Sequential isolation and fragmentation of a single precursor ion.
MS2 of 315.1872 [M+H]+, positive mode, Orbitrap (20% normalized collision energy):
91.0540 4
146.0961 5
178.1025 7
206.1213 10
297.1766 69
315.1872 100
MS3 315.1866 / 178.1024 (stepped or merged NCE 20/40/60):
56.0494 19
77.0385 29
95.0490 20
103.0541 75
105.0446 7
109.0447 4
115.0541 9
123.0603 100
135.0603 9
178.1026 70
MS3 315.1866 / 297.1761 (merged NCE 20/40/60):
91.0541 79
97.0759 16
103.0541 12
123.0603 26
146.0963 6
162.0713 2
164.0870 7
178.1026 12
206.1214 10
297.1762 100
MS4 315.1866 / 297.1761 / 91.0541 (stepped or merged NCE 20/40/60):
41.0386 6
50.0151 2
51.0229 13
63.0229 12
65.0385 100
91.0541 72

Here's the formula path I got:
C19H24FN2O+, minus C8H11NO gives C11H13FN+
C19H24FN2O+, minus H2O gives C19H22FN2+, minus C12H15FN2 gives C7H7+
{"formula": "C19H23FN2O", "smiles": "OC(CN1CCN(Cc2ccccc2)CC1)c1ccc(F)cc1"}
